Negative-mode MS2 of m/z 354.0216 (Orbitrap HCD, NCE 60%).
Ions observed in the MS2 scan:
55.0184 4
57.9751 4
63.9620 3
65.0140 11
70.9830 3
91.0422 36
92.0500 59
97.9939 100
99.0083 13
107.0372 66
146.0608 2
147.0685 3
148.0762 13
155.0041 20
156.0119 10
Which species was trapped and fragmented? [M-H]-. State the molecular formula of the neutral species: C13H13N3O5S2. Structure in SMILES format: O=C(O)CCC(=O)Nc1ccc(S(=O)(=O)Nc2nccs2)cc1. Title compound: succinylsulfathiazole.
